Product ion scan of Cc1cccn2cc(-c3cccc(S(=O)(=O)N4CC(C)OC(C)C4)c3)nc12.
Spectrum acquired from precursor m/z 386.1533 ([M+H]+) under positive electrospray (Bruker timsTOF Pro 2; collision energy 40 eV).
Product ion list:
strong (>30%): 207.093 208.101 386.155
medium (5-30%): 273.071 289.065
weak (<5%): 255.059
CCS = 201.8
